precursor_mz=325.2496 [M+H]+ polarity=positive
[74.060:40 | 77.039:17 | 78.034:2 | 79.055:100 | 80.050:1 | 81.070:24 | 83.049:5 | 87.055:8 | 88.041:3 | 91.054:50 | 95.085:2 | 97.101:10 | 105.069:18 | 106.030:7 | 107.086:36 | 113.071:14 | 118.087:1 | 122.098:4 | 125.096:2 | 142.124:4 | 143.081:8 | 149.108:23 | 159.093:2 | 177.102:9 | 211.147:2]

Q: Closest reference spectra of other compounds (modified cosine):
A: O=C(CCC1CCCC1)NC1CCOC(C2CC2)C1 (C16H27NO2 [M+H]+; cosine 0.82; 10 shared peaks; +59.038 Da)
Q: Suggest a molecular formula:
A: C18H32N2O3
Q: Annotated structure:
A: O=C(NCCOC1CCCCCC1)NC1CCOC(C2CC2)C1
Q: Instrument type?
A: Bruker timsTOF Pro 2
Q: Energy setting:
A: 40 eV
Q: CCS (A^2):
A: 189.3
